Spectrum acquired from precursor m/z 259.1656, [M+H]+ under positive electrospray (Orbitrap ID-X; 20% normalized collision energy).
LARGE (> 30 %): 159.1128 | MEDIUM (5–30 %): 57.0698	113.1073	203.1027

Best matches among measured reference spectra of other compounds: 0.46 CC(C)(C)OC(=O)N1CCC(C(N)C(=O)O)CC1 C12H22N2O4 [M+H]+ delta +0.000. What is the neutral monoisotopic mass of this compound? 258.1580. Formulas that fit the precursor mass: C12H22N2O4 (+1.4 ppm), C13H18N6 (-3.8 ppm), C15H21F3 (-4.7 ppm). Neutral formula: C12H22N2O4. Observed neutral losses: C4H8 (butene) to 203.1027, C5H8O2 (a Boc group, as isobutene + CO2) to 159.1128. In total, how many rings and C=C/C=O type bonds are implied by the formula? 3. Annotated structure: CC(C(=O)O)N1CCN(C(=O)OC(C)(C)C)CC1.
